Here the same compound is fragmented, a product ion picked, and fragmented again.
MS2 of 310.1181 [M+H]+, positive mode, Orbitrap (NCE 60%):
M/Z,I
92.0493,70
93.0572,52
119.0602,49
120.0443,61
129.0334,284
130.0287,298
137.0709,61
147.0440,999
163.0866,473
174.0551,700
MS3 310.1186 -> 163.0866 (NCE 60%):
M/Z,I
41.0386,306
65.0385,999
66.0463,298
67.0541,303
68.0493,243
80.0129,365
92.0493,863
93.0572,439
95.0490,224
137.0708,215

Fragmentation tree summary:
C17H16N3O3+ -(C8H5NO2)-> C9H11N2O+
- Proposed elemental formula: C17H15N3O3
- Compound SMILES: c1cc(=O)n(CCN2C(=O)c3ccccc3C2=O)nc1C1CC1
